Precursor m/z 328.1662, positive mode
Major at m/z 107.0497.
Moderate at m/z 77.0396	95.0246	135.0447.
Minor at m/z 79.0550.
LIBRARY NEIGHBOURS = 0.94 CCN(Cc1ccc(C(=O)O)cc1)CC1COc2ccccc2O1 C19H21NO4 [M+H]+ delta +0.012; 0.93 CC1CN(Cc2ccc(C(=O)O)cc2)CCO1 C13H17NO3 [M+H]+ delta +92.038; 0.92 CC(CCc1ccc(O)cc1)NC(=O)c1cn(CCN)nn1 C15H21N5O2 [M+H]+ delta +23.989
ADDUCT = [M+H]+
NEUTRAL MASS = 327.1583
FORMULA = C18H21N3O3
GROUPS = carboxylic acid; amide; benzene ring; pyrazole
SMILES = CN(Cc1ccc(C(=O)O)cc1)C(=O)c1ccnn1C1CCCC1
INSTRUMENT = Bruker timsTOF Pro 2
COLLISION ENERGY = 60 eV
CCS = 178.6
